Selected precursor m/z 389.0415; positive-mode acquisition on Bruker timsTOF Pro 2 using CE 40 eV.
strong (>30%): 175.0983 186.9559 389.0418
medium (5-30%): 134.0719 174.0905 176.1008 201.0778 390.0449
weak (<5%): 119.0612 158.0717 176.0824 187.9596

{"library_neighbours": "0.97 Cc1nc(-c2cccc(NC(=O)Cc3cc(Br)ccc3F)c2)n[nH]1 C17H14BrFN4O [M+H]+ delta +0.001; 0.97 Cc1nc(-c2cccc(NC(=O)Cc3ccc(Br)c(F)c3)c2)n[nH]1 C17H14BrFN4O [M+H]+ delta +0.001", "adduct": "[M+H]+", "formula": "C17H14BrFN4O", "groups": "amide; benzene ring; aryl fluoride; aryl bromide", "name": "2-(2-bromo-5-fluorophenyl)-N-[3-(5-methyl-1H-1,2,4-triazol-3-yl)phenyl]acetamide", "smiles": "Cc1nc(-c2cccc(NC(=O)Cc3cc(F)ccc3Br)c2)n[nH]1"}
